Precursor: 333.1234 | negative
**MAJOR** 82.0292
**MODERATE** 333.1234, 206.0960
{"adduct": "[M-H]-", "neutral_mass": "334.1317", "candidate_formulas": "C15H27ClN2S2 (+0.8 ppm), C13H23FN4OS2 (+2.8 ppm), C20H18N2O3 (-3.2 ppm); 32 CHNOPSFCl formulas within 5 ppm", "formula": "C20H18N2O3", "name": "[2-(2,6-dimethyl-4-oxo-5-phenylpyrimidin-1-yl)phenyl] acetate", "smiles": "CC(=O)Oc1ccccc1-n1c(C)nc(=O)c(-c2ccccc2)c1C", "instrument": "Orbitrap ID-X", "collision_energy": "NCE 30"}
